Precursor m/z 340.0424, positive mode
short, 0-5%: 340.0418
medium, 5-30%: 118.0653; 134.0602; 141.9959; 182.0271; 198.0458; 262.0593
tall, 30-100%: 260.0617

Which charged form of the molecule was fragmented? [M+H]+. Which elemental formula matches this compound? C13H13N3O4S2. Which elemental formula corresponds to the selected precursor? C13H14N3O4S2+. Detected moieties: aniline nitrogen, nitro, sulfonamide, benzene ring, thiophene. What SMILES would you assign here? c1sc([N+](=O)[O-])cc1CN1CCc2cc(S(N)(=O)=O)ccc21. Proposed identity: 1-[(5-nitrothiophen-3-yl)methyl]-2,3-dihydro-1H-indole-5-sulfonamide. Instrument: Bruker timsTOF Pro 2. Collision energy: 20 eV. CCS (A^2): 180.1.
